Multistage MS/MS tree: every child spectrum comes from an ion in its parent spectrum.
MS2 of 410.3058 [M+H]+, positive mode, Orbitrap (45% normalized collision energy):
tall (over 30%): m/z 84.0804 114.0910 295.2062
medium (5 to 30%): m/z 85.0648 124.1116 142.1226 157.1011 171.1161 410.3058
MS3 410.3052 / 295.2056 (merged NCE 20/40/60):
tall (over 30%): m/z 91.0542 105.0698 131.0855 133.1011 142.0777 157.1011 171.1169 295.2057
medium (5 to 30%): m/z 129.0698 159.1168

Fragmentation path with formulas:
C27H40NO2+, minus C6H13NO gives C21H27O+
FORMULA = C27H39NO2
SMILES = Cc1c(C(C)C2NCC(C)CC2O)ccc2c1CC1C2CC=C2CC(O)CCC21C
NAME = Veratramine
